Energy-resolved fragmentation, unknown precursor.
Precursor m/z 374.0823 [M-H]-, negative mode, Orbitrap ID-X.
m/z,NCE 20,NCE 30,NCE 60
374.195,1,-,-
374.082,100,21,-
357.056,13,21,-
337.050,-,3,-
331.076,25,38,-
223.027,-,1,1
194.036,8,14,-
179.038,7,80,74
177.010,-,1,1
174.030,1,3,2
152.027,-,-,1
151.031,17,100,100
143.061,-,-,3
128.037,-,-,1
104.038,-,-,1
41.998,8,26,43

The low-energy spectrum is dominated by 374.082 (C17H14ClFN5O2-), the high-energy spectrum by 151.031 (C10H3N2-).
Formula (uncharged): C17H15ClFN5O2. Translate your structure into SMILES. CCc1nc2ccc(Cl)cn2c1C(=O)Nc1ccc(F)c(NC(N)=O)c1.
